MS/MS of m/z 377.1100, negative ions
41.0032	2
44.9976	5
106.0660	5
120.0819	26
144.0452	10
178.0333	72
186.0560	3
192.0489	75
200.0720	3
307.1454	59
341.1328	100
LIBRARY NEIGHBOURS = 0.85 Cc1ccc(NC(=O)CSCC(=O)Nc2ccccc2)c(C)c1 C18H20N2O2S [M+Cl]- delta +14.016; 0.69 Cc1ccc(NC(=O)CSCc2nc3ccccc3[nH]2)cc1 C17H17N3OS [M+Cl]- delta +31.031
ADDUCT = [M+Cl]-
CANDIDATE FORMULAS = C19H22N2O2S (+1.2 ppm), C14H17F3N6O (-2.9 ppm), C16H20F6O (-3.6 ppm); 31 CHNOPSFCl formulas within 5 ppm
FORMULA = C19H22N2O2S
PRECURSOR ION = C19H22ClN2O2S-
RDBE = 10
SMILES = CCc1ccccc1NC(=O)CSCC(=O)Nc1ccc(C)cc1
INSTRUMENT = Orbitrap ID-X, MSn scans merged into one pseudo-MS2
COLLISION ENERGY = stepped or merged NCE 15/20/40/60
